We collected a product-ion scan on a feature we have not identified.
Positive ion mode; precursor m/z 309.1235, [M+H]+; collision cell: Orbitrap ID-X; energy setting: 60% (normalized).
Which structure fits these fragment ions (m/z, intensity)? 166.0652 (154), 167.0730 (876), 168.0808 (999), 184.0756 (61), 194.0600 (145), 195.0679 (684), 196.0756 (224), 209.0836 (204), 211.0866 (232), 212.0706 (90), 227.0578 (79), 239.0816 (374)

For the [M+H]+ case the neutral comes to 309.1235 - 1.0073 = 308.1162 Da.
24 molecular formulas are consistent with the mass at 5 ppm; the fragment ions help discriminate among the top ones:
C9H18FN6O3P +0.1 ppm, 78%
C18H16N2O3 +0.4 ppm, 100%
C8H14F2N8O3 +1.7 ppm, 81%
C11H22ClN4O2P -2.2 ppm, 64%
C12H17N6O2P +3.8 ppm, 98%
Parsimony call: C18H16N2O3 (+0.4 ppm, RDBE 12) beats C12H17N6O2P, which covers the fragments equally but needs more heteroatom kinds.
What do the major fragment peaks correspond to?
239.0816 C14H11N2O2+, loss of C4H6O
211.0866 C13H11N2O+, loss of C5H6O2
209.0836 C14H11NO+, loss of C4H6NO2
196.0756 C13H10NO+, loss of C5H7NO2
195.0679 C13H9NO+, loss of C5H8NO2
194.0600 C13H8NO+, loss of C5H9NO2
168.0808 C12H10N+, loss of C6H7NO3
167.0730 C12H9N+, loss of C6H8NO3
166.0652 C12H8N+, loss of C6H9NO3
Rough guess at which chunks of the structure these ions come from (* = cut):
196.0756 *c1cc(-c2ccco2)nc2ccccc12
195.0679 *c1cc(-c2ccco2)nc2ccccc12
194.0600 *c1cc(-c2ccco2)nc2ccccc12
We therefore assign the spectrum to O=C(NC1CCOC1)c1cc(-c2ccco2)nc2ccccc12, a compound of formula C18H16N2O3.
